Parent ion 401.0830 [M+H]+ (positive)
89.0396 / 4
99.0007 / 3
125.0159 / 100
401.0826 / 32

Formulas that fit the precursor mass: C17H11ClF2N8 (-1.5 ppm), C21H18Cl2N2O2 (+3.0 ppm), C26H18Cl2 (-7.1 ppm); 241 CHNOPSFCl formulas within 10 ppm. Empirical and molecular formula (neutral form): C21H18Cl2N2O2. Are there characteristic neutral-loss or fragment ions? 125.0159 = chlorobenzyl. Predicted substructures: amide; benzene ring; pyridine; aryl chloride. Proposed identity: 1-[(2-chlorophenyl)methyl]-N-[(4-chlorophenyl)methyl]-N-methyl-6-oxo-1,6-dihydropyridine-3-carboxamide. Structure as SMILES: CN(Cc1ccc(Cl)cc1)C(=O)c1ccc(=O)n(Cc2ccccc2Cl)c1. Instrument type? Bruker timsTOF Pro 2. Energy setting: 20/40/60 eV combined. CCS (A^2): 188.2.
